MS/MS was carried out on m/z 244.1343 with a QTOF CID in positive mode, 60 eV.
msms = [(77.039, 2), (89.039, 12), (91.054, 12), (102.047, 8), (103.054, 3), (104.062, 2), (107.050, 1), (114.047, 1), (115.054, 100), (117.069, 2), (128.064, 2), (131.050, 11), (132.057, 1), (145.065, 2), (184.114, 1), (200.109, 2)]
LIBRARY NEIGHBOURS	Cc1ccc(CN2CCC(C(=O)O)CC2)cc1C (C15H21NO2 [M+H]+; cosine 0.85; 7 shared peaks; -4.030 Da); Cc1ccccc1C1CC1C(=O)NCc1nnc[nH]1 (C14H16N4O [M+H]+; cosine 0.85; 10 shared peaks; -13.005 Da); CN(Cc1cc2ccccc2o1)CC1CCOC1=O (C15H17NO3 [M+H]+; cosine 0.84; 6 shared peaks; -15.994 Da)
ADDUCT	[M+H-NH3]+
CANDIDATE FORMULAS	C12H21FN2O3 (-0.2 ppm), C8H20N8S (+1.6 ppm), C14H25ClO2 (-2.8 ppm), C15H20N2O2 (+4.2 ppm), C12H24N2O2S (-8.8 ppm); 9 CHNOPSFCl formulas within 10 ppm
FORMULA	C15H20N2O2
PRECURSOR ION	C15H18NO2+
SMILES	N1(C(=O)C2(N)CCc3c(OC)cccc32)CCCC1
